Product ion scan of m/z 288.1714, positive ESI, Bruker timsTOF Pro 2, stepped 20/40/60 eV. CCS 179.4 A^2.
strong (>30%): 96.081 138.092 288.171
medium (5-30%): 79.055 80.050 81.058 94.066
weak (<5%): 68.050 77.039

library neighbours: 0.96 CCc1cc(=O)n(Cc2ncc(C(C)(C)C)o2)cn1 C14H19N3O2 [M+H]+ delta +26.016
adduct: [M+H-H2O]+
neutral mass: 305.1739
formula: C16H23N3O3
diagnostic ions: 77.039 = phenyl
smiles: O=c1oc2ccccc2n1CCCN1CCN(CCO)CC1
